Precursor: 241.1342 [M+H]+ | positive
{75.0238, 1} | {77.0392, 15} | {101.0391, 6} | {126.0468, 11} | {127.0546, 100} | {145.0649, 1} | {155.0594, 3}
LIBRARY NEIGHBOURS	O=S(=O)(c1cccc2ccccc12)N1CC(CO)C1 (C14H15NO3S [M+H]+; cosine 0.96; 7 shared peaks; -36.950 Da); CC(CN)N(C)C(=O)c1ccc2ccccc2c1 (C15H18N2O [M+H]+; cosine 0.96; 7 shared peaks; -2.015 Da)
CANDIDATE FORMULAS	C15H16N2O (+2.8 ppm), C10H16F4N2 (+8.2 ppm), C11H22ClFO2 (-9.6 ppm); 11 CHNOPSFCl formulas within 10 ppm
FORMULA	C15H16N2O
FRAGMENTS	127.0546 C10H7+; 126.0468 C10H6+; 77.0392 C6H5+
SMILES	O=C(c1ccc2ccccc2c1)N1CCNCC1
INSTRUMENT	Bruker timsTOF Pro 2
COLLISION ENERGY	60 eV
CCS	156.6
